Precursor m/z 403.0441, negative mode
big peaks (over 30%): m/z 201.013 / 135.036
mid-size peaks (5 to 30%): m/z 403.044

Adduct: [M+Cl]-
Candidate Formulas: C18H19ClFO3P (+0.7 ppm), C26H9FN2 (-0.8 ppm), C15H14F2N4O3S (-2.1 ppm), C10H17F4N2O6P (-3.6 ppm); 75 CHNOPSFCl formulas within 5 ppm
Formula: C15H14F2N4O3S
Precursor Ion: C15H14ClF2N4O3S-
Fragments: 135.036 C7H4FN2-
Rdbe: 10
Smiles: CN1c2ccc(F)cc2N(CCNC(=O)c2ccncc2F)S1(=O)=O
Instrument: Orbitrap ID-X
Collision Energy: stepped or merged NCE 15/20/60
